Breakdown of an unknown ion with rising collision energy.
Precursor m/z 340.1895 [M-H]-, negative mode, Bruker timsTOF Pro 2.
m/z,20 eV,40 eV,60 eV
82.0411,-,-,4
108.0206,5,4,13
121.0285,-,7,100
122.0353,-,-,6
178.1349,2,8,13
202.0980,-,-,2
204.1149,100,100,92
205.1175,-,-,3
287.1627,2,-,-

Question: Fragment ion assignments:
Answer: 204.1149 C11H14N3O-, 178.1349 C10H16N3-, 108.0206 C4H2N3O-
Question: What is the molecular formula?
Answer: C17H23N7O
Question: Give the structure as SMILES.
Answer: N#CCCn1ccc(NC(=O)Nc2cc(CC3CCCCC3)n[nH]2)n1
